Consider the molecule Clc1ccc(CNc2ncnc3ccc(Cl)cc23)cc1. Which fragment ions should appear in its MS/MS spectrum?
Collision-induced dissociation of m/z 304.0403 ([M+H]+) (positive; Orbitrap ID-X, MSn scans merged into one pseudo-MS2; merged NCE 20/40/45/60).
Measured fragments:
(63.023 13)
(65.038 3)
(72.984 9)
(75.000 2)
(89.038 30) C7H5+
(90.046 12) C7H6+
(98.999 16)
(125.015 100) C7H6Cl+
(304.040 40) C15H12Cl2N3+
